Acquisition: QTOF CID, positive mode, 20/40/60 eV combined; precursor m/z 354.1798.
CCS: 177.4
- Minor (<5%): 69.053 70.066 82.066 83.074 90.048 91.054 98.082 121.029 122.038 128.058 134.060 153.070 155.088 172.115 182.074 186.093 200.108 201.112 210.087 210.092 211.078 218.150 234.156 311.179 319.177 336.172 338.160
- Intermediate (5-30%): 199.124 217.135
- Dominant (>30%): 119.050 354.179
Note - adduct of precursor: [M+Na]+. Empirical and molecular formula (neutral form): C18H25N3O3. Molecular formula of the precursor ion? C18H25N3NaO3+. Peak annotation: 217.135 C13H17N2O+, 199.124 C13H15N2+, 119.050 C8H7O+. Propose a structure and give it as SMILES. CC(C)(NC(=O)C1CCCN(C(=O)Cc2ccccc2)C1)C(N)=O.
